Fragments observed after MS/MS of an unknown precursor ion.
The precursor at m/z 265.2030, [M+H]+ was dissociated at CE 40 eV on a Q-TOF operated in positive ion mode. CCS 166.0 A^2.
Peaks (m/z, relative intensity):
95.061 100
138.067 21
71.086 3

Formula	C14H24N4O
Name	3-cyclopropyl-1-[(1-methyl-1H-imidazol-2-yl)methyl]-3-(3-methylbutan-2-yl)urea
Smiles	CC(C)C(C)N(C(=O)NCc1nccn1C)C1CC1
